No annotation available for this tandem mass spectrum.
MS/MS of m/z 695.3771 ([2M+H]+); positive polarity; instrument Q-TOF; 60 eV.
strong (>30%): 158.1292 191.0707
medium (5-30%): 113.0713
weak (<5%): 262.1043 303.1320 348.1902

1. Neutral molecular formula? C18H25N3O4
2. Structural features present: amide; phenol; urea; benzene ring; piperazine
3. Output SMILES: CN(C)C(=O)N1CCN(C(=O)c2ccc3c(c2O)OC(C)(C)C3)CC1
